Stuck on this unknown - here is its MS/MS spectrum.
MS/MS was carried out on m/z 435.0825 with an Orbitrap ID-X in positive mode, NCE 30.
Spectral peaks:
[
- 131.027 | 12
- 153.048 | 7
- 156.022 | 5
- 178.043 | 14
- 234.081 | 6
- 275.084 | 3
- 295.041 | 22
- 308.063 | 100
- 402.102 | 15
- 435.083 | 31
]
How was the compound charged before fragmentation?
[M+H]+
Monoisotopic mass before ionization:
434.0750
Best-matching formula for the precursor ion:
C18H20ClN6OS2+
Which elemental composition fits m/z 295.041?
C12H12ClN4OS+
Which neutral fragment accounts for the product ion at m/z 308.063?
C6H6ClN
Predicted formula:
C18H19ClN6OS2
Structural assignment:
Cc1cc(C)nc(SCc2nnc(SCC(=O)Nc3cccc(Cl)c3)n2C)n1
